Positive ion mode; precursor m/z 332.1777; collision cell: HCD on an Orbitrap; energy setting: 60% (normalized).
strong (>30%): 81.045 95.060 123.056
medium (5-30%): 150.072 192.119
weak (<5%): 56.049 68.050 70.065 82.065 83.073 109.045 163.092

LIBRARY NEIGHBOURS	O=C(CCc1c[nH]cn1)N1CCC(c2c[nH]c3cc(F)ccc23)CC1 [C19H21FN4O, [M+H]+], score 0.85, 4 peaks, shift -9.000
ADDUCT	[M+H]+
NEUTRAL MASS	331.1696
FORMULA	C18H22FN3O2
GROUPS	amide, alcohol, benzene ring, piperidine, imidazole, aryl fluoride
SMILES	O=C(CCc1cnc[nH]1)N1CCC(O)(Cc2ccccc2F)CC1
NAME	1-{4-[(2-fluorophenyl)methyl]-4-hydroxypiperidin-1-yl}-3-(1H-imidazol-4-yl)propan-1-one
